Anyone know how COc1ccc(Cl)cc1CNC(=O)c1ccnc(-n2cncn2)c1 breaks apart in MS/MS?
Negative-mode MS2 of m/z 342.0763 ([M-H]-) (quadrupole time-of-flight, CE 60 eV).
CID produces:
145.0516/0.09 (C7H5N4-)
126.9954/0.05 (C6H4ClO-)
68.0260/1.00 (C2H2N3-)
